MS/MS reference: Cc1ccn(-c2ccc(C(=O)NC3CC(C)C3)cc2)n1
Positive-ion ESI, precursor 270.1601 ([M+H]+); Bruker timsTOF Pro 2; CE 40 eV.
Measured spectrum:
228.1139;28.2 (C13H14N3O+)
202.0981;6.7 (C11H12N3O+)
185.0715;100.0 (C11H9N2O+)
159.0922;76.7 (C10H11N2+)
158.0834;23.0 (C10H10N2+)
157.0762;42.0 (C10H9N2+)
130.0656;12.6 (C9H8N+)
118.0652;14.7 (C8H8N+)
116.0500;23.0 (C8H6N+)
91.0546;9.3
70.0291;7.9 (C3H4NO+)
Ion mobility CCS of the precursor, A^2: 176.4
